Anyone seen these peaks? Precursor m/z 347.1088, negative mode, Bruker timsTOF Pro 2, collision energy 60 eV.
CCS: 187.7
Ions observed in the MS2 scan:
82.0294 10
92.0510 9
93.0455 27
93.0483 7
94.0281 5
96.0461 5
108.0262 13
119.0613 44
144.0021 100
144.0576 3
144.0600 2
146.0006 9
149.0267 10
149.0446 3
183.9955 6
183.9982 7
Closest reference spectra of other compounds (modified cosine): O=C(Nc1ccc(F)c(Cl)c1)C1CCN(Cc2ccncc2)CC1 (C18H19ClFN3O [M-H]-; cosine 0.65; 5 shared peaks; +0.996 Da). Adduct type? [M-H]-. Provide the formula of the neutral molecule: C17H18ClFN4O. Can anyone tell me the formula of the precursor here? C17H17ClFN4O-. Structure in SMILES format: O=C(CN1CCN(c2ccccn2)CC1)Nc1ccc(F)c(Cl)c1.
